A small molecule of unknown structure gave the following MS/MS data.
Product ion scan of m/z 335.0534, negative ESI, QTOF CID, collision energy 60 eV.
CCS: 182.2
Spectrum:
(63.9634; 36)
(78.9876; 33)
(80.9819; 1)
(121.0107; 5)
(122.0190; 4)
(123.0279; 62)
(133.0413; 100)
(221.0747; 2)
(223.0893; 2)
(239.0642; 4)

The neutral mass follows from [M-H]- as 335.0534 + 1.0073 = 336.0607 Da.
Of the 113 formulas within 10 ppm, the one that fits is C15H16N2O3S2 (+1.3 ppm, RDBE 9).
The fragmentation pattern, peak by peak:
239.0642 C14H11N2S-, loss of CH4O3S
133.0413 C7H5N2O-, loss of C8H10O2S2
123.0279 C7H7S-, loss of C8H8N2O3S
122.0190 C7H6S-, loss of C8H9N2O3S
121.0107 C7H5S-, loss of C8H10N2O3S
78.9876 CH3O2S-, loss of C14H12N2OS
63.9634 O2S-, loss of C15H15N2OS
These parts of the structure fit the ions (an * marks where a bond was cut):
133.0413 *Nc1ccccc1NC(*)=O
123.0279 *c1cc2c(s1)CCC2
122.0190 *c1cc2c(s1)CCC2
121.0107 *c1cc2c(s1)CCC2
Answer: C15H16N2O3S2, CS(=O)(=O)Nc1ccccc1NC(=O)c1cc2c(s1)CCC2
